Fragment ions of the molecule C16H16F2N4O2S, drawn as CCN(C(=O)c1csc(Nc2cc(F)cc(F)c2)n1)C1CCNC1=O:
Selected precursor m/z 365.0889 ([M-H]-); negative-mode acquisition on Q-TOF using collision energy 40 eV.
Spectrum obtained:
abundant	153.0272
less abundant	113.0140	128.0315	169.9883	177.0267	211.0140	211.9982	281.0445	282.0509	365.0867
low abundance	276.0939	322.0821
CCS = 179.2
